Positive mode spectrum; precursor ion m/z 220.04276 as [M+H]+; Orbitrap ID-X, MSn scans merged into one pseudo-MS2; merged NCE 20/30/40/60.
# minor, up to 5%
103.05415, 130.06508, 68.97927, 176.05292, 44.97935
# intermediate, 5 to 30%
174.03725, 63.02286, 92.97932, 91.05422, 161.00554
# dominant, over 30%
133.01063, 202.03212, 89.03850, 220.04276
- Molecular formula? C11H9NO2S
- Annotate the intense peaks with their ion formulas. 202.03212 C11H8NOS+, 174.03725 C10H8NS+
- Neutral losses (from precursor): H2O (water) to 202.03212; CH2O2 (formic acid (or H2O + CO)) to 174.03725
- Title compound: 2-methyl-4-phenyl-1,3-thiazole-5-carboxylic Acid
- Structure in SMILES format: Cc1nc(-c2ccccc2)c(C(=O)O)s1
